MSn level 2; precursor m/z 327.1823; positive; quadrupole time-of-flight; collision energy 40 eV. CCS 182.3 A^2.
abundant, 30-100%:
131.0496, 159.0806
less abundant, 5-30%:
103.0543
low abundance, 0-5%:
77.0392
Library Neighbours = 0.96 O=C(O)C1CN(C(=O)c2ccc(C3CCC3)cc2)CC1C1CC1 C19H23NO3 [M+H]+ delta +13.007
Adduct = [M+H]+
Formula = C18H22N4O2
Groups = amide, benzene ring, morpholine
Smiles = Cn1ncnc1C1COCCN1C(=O)c1ccc(C2CCC2)cc1
Name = 4-(4-cyclobutylbenzoyl)-3-(1-methyl-1H-1,2,4-triazol-5-yl)morpholine
